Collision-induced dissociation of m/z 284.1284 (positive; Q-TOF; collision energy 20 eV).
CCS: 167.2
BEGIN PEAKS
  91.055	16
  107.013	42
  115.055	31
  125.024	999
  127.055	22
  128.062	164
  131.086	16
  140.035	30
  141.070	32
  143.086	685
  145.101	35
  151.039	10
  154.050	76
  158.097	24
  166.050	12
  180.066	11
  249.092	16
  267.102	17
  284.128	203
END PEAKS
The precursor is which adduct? [M+H]+
Which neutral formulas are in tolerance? C17H17NO3 (+1.0 ppm), C11H18N5O2P (+4.6 ppm), C15H14FN5 (-7.8 ppm); 25 CHNOPSFCl formulas within 10 ppm
Which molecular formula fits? C17H17NO3
Best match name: 5-({1-phenyl-2-azabicyclo[2.1.1]hexan-2-yl}methyl)furan-3-carboxylic acid
2D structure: O=C(O)c1coc(CN2CC3CC2(c2ccccc2)C3)c1
